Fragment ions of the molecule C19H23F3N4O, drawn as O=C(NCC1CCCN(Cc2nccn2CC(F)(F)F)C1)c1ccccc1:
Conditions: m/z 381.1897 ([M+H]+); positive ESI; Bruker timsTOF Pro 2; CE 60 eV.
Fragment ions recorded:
abundant, >30%: 105.0338. less abundant, 5-30%: 110.0969, 77.0391. low abundance, <5%: 231.1490, 163.0484.
Collision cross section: 185.9
